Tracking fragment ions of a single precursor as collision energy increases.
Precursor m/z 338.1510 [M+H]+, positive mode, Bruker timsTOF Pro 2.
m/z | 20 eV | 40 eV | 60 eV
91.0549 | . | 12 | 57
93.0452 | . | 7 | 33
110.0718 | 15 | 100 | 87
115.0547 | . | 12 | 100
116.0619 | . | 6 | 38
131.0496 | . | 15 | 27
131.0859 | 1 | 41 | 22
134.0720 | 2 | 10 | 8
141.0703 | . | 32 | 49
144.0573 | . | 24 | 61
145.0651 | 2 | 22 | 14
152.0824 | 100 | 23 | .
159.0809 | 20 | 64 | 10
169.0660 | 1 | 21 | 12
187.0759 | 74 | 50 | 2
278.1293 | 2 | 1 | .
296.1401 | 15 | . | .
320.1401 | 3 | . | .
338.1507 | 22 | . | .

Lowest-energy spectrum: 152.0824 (C7H10N3O+) on top. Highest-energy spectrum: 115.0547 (C9H7+) on top.
Peak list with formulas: 296.1401 C17H18N3O2+, 187.0759 C12H11O2+, 169.0660 C12H9O+, 159.0809 C11H11O+, 152.0824 C7H10N3O+, 145.0651 C10H9O+, 144.0573 C8H6N3+, 141.0703 C11H9+. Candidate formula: C19H19N3O3. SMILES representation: c1ccnc(NC(=O)C2CC23CCOc2ccccc23)c1NC(C)=O.
